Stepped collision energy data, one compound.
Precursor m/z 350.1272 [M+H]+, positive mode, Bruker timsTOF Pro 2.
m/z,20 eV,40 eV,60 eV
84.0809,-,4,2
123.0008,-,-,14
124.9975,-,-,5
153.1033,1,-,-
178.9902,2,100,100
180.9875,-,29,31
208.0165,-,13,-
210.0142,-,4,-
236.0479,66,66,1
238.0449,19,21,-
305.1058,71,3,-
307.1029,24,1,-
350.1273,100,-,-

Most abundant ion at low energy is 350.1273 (C17H21ClN3O3+); at high energy it is 178.9902 (C9H4ClO2+).
Question: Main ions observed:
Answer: 305.1058 C16H18ClN2O2+, 236.0479 C12H11ClNO2+, 208.0165 C10H7ClNO2+, 178.9902 C9H4ClO2+, 123.0008 C7H4Cl+
Question: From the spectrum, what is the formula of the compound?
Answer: C17H20ClN3O3
Question: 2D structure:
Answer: NC(=O)C1CCCN1CCCNC(=O)c1cc2cc(Cl)ccc2o1
